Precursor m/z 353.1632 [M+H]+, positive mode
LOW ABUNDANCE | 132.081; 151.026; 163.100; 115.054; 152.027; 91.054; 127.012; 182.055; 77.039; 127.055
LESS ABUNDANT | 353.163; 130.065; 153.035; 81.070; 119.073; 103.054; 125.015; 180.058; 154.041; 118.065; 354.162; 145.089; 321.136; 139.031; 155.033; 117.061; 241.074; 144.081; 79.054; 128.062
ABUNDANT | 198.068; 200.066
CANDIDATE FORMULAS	C11H25ClN8OS (-0.4 ppm), C18H25ClN2O3 (+1.6 ppm), C13H25ClF4N2O2 (+5.3 ppm), C10H22FN8O3P (+6.5 ppm), C14H29N2O4PS (-7.5 ppm); 59 CHNOPSFCl formulas within 10 ppm
FORMULA	C18H25ClN2O3
FRAGMENTS	198.068 C10H13ClNO+, 180.058 C10H11ClN+, 154.041 C8H9ClN+, 130.065 C9H8N+, 125.015 C7H6Cl+, 119.073 C8H9N+, 103.054 C8H7+, 81.070 C6H9+
GROUPS	methoxy; urea; benzene ring; morpholine; aryl chloride
SMILES	c1cc(C2CN(C(=O)NC3CCC(OC)CC3)CCO2)ccc1Cl
INSTRUMENT	Bruker timsTOF Pro 2
COLLISION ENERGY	20/40/60 eV combined
CCS	190.6
